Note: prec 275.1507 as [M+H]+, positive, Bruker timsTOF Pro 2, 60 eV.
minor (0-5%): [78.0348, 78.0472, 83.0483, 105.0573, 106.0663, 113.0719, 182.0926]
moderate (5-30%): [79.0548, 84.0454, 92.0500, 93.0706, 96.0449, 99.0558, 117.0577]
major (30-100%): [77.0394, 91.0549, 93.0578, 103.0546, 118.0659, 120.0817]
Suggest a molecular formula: C14H18N4O2
What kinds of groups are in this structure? aniline nitrogen; urea; benzene ring
Compound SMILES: Cc1cc(CNC(=O)NCCNc2ccccc2)no1
